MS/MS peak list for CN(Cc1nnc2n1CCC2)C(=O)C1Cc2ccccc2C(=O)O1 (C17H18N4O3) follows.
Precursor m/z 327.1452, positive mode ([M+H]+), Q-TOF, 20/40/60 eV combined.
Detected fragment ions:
low, ≤ 5 %: 82.0401 [C3H4N3+] 147.0446 [C9H7O2+]
mid, 5–30 %: 91.0544 [C7H7+] 122.0717 [C6H8N3+] 153.1139 [C7H13N4+]
high, > 30 %: 110.0716 [C5H8N3+] 119.0494 [C8H7O+] 327.1461 [C17H19N4O3+]
Ion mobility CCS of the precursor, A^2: 171.2
